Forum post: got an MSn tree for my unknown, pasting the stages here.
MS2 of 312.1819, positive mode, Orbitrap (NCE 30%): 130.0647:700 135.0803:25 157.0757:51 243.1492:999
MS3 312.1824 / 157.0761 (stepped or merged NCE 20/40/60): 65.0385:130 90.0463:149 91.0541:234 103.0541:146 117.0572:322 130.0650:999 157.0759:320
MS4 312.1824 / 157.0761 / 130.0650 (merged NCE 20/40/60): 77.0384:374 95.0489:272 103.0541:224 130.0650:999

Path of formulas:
C17H22N5O+, minus C7H13N3O gives C10H9N2+, minus CHN gives C9H8N+
Which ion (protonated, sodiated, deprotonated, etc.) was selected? [M+H]+
Elemental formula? C17H21N5O
Connectivity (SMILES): n1nccn1CC(NC(=O)Cn1ccc2ccccc21)C(C)C
